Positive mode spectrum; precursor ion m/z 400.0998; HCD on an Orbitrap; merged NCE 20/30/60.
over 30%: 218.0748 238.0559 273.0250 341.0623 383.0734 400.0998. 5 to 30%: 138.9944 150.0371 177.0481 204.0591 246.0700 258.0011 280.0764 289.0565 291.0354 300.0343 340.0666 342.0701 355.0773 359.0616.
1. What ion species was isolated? [M+H]+
2. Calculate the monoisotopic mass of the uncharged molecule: 399.0921
3. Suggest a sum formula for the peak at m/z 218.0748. C11H12N3S+
4. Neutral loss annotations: H3N (ammonia) to 383.0734
5. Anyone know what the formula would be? C19H18ClN5OS
6. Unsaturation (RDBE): 13
7. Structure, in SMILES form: Cc1sc2c(c1C)C(c1ccc(Cl)cc1)=NC(CC(N)=O)c1nnc(C)n1-2
